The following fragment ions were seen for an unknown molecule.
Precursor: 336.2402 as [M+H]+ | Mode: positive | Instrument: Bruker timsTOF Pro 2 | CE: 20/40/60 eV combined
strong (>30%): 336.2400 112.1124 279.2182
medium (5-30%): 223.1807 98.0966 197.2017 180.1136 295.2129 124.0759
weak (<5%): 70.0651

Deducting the [M+H]+ adduct from the precursor gives 336.2402 - 1.0073 = 335.2329 Da.
Considering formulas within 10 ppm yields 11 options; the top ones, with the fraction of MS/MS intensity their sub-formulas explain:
C17H29N5O2 +2.4 ppm, 100%
C12H30ClN9 +4.9 ppm, 81%
C15H28F3N5 +9.7 ppm, 72%
best_formula=C17H29N5O2 ppm_error=+2.4 rdbe=6
Major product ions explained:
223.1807 C13H23N2O+, loss of C4H7N3O
197.2017 C12H25N2+, loss of C5H5N3O2
180.1136 C9H14N3O+, loss of C8H16N2O
124.0759 C7H10NO+, loss of C10H20N4O
112.1124 C7H14N+, loss of C10H16N4O2
98.0966 C6H12N+, loss of C11H18N4O2
70.0651 C4H8N+, loss of C13H22N4O2
Spectrum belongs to N-[(4-methyl-1,2,5-oxadiazol-3-yl)methyl]-3-[(4-methylpiperidin-1-yl)methyl]piperidine-1-carboxamide (C17H29N5O2); structure given as Cc1nonc1CNC(=O)N1CCCC(CN2CCC(C)CC2)C1.
Record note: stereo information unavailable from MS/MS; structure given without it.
